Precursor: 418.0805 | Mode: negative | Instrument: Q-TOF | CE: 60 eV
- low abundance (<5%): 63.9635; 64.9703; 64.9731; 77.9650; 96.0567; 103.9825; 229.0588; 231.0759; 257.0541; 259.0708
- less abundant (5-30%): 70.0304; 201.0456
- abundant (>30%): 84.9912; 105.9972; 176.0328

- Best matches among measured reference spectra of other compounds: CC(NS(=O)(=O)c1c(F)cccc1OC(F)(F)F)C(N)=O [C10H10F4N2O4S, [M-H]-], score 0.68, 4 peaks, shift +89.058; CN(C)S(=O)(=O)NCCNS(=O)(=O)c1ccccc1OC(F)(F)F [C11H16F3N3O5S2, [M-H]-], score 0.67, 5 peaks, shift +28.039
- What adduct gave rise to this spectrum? [M-H]-
- Composition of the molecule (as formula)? C15H16F3N5O4S
- In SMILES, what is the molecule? CCn1nncc1S(=O)(=O)NC1CCN(c2cccc(OC(F)(F)F)c2)C1=O
